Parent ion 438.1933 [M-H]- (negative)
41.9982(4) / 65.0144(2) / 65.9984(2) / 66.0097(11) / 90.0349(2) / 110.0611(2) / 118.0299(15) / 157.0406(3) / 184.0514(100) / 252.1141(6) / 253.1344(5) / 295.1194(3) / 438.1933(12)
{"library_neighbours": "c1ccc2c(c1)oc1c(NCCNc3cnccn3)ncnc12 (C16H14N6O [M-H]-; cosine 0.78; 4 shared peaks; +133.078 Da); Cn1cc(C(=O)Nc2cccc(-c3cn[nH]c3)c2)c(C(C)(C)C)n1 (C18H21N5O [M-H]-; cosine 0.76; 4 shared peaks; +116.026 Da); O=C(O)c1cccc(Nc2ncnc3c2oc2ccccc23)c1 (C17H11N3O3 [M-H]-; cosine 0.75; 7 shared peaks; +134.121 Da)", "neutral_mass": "439.2008", "candidate_formulas": "C26H25N5O2 (-0.6 ppm), C15H27F6N5O3 (-2.8 ppm), C23H31F2NO3S (+3.0 ppm), C13H29F4N7O3S (+3.9 ppm), C14H29N7O9 (-4.8 ppm); 63 CHNOPSFCl formulas within 5 ppm", "formula": "C26H25N5O2", "fragments": "253.1344 C16H17N2O-; 252.1141 C15H14N3O-; 184.0514 C10H6N3O-", "smiles": "O=C(NCCc1c[nH]c2ccccc12)C1CCN(c2ncnc3c2oc2ccccc23)CC1", "instrument": "Orbitrap ID-X, MSn scans merged into one pseudo-MS2", "collision_energy": "stepped or merged NCE 20/40/45/60"}
